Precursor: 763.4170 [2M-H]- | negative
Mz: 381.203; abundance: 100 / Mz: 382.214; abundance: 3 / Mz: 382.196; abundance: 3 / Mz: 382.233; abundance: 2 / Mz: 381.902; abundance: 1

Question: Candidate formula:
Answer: C20H26N6O2
Question: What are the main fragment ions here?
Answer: 381.203 C20H25N6O2-
Question: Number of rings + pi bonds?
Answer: 11
Question: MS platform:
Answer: Bruker timsTOF Pro 2
Question: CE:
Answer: 40 eV
Question: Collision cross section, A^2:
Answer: 271.1
